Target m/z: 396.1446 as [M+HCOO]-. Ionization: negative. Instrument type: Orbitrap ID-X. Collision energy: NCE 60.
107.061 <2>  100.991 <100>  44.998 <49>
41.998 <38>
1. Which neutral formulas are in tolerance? C8H24Cl2FN9O (-0.3 ppm), C16H22ClN5O2 (+0.6 ppm), C15H30NO2PS2 (+2.4 ppm), C13H23ClFN5O3 (-2.7 ppm), C12H20F3N7S (+3.1 ppm); 31 CHNOPSFCl formulas within 5 ppm
2. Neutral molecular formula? C16H22ClN5O2
3. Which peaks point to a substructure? 41.998 = cyanate
4. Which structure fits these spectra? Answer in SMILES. C1(NC(=O)Cc2cc(C)nn2C)CC(Cn2cc(Cl)cn2)CC1O
